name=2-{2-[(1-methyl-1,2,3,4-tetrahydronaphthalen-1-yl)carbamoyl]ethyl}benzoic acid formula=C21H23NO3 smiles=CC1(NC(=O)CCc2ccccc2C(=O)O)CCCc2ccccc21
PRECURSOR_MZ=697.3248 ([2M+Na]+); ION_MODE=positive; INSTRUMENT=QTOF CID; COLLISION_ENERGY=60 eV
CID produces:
> 30 %: 216.064 [C10H11NNaO3+] / 360.157 [C21H23NNaO3+] | 5–30 %: 145.101 [C11H13+] | ≤ 5 %: 199.037 [C10H8NaO3+]
